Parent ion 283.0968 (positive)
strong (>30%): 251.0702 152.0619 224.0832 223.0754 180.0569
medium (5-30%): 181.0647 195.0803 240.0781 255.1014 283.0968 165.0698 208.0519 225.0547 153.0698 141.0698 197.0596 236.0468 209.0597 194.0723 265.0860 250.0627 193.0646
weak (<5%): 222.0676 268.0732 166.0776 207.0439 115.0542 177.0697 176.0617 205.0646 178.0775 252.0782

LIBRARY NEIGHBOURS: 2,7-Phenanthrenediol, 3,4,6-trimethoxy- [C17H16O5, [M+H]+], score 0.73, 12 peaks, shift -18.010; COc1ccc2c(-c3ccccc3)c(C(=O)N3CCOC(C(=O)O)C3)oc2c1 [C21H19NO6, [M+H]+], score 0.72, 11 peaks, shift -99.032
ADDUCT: [M+H-H2O]+
NEUTRAL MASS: 300.0998
CANDIDATE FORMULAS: C17H16O5 (+1.0 ppm), C14H17FO6 (-2.8 ppm), C10H14ClFN8 (-4.4 ppm); 21 CHNOPSFCl formulas within 5 ppm
FORMULA: C17H16O5
NEUTRAL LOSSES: CH4O (methanol) to 251.0702
GROUPS: lactone, alcohol, methoxy, benzene ring
SMILES: COc1cccc(C(O)C2OC(=O)c3ccccc32)c1OC
INSTRUMENT: Orbitrap ID-X, MSn scans merged into one pseudo-MS2
COLLISION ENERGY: stepped or merged NCE 20/30/40/60
